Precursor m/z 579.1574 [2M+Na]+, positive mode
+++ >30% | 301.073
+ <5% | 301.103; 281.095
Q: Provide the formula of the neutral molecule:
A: C12H14N4O2S
Q: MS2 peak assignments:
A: 301.073 C12H14N4NaO2S+
Q: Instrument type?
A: Bruker timsTOF Pro 2
Q: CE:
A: 20/40/60 eV combined
Q: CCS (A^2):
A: 241.1
